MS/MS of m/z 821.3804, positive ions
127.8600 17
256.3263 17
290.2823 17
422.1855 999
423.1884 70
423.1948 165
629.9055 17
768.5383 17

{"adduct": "[2M+Na]+", "formula": "C22H26FN3O3", "fragments": "422.1855 C22H26FN3NaO3+", "instrument": "Bruker timsTOF Pro 2", "collision_energy": "60 eV", "ccs": "280.1"}
